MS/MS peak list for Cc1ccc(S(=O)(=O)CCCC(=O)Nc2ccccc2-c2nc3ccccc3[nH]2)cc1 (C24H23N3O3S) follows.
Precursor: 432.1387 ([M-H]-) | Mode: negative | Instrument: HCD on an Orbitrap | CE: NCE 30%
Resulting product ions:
432.1392:74; 208.0882:1000; 155.0174:371; 151.0068:63
